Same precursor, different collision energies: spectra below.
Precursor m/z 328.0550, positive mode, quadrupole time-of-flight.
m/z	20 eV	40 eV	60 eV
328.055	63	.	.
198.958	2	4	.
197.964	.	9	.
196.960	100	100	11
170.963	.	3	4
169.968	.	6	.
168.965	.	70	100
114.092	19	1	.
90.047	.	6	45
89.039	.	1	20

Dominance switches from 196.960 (C8H6BrO+) to 168.965 (C7H6Br+) across the collision energy range.
adduct	[M+H]+
fragments	196.960 C8H6BrO+; 168.965 C7H6Br+; 114.092 C6H12NO+; 90.047 C7H6+; 89.039 C7H5+
formula	C14H18BrNO3
smiles	COC1CC(CO)N(C(=O)c2cccc(Br)c2C)C1
